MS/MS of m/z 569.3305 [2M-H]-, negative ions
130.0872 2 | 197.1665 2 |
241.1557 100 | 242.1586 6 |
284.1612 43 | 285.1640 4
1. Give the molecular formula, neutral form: C13H23N3O4
2. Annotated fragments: 284.1612 C13H22N3O4-; 241.1557 C12H21N2O3-
3. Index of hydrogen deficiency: 4
4. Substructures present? carboxylic acid; amide; urea; piperidine
5. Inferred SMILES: CC(C)CC(NC(=O)C1CCCN(C(N)=O)C1)C(=O)O
6. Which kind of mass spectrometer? Bruker timsTOF Pro 2
7. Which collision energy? 40 eV
8. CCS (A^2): 236.5
